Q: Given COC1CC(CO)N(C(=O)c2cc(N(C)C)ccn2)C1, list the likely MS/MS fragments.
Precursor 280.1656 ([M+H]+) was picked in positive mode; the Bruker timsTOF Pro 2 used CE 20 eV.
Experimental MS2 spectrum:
114.092: I = 11;
121.077: I = 9;
149.072: I = 6;
167.082: I = 100;
262.156: I = 27;
280.167: I = 79
Collision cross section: 165.0
